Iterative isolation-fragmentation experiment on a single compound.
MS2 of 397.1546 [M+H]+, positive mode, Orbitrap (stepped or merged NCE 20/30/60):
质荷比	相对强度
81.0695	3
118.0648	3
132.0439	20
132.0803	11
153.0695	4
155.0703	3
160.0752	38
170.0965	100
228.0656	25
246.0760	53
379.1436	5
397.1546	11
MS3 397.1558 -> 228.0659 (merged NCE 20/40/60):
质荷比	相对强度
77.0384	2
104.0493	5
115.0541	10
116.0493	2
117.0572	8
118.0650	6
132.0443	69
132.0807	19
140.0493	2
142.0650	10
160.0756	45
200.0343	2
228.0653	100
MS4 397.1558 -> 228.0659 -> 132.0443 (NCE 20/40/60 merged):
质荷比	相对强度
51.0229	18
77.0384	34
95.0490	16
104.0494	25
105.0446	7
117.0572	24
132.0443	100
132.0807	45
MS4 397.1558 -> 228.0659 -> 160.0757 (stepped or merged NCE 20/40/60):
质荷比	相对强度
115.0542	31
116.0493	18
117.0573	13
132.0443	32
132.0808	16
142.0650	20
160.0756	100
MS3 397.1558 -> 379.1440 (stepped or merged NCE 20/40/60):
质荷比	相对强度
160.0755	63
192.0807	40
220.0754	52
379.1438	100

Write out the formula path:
C25H21N2O3+ -(C12H11N)-> C13H10NO3+ -(C5H4O2)-> C8H6NO+
C25H21N2O3+ -(C12H11N)-> C13H10NO3+ -(C3O2)-> C10H10NO+
C25H21N2O3+ -(H2O)-> C25H19N2O2+
Provide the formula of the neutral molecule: C25H20N2O3
Give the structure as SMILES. O=C(Nc1ccccc1-c1ccccc1)c1c(O)c2cccc3c2n(c1=O)CCC3
